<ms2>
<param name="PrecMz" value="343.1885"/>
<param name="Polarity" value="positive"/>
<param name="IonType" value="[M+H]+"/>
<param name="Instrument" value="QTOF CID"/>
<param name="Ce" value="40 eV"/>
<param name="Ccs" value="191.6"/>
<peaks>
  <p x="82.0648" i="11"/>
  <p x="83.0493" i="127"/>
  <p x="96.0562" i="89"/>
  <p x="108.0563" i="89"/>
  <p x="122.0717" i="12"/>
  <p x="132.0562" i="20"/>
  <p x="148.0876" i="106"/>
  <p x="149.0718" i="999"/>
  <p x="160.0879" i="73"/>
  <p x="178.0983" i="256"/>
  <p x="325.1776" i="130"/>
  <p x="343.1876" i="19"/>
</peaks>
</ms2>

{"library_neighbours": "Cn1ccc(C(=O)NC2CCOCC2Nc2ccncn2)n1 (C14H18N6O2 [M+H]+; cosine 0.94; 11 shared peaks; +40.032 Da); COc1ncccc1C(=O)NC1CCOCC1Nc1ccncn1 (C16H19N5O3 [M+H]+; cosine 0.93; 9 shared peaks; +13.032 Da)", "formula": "C17H22N6O2", "smiles": "O=C(NC1CCOCC1Nc1ccncn1)c1cc(C2CC2)n(C)n1"}
